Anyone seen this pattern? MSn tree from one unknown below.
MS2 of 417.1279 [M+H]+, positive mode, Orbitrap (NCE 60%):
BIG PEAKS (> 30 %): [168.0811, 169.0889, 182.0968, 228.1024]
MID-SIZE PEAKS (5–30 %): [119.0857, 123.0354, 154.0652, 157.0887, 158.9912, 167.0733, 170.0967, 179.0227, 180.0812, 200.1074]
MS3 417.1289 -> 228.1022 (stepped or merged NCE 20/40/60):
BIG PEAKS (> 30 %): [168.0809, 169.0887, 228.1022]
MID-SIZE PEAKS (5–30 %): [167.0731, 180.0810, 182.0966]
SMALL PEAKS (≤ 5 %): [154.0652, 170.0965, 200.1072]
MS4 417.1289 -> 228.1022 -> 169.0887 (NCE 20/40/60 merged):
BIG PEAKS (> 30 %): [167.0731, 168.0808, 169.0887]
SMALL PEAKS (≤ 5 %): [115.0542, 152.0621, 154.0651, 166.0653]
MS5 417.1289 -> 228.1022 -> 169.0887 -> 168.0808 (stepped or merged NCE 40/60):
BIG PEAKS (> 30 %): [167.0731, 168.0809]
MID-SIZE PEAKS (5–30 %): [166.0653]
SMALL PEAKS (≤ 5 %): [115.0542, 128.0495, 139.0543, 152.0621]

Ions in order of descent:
C21H22FN2O4S+ -(C7H8FNO2S)-> C14H14NO2+ -(C2H3O2)-> C12H11N+ -(H)-> C12H10N+
Q: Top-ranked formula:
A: C21H21FN2O4S
Q: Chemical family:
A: Indoles and derivatives / Carbazoles
Q: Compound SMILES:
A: CN(C1CCc2c(c3ccccc3n2CC(=O)O)C1)S(=O)(=O)c1ccc(F)cc1
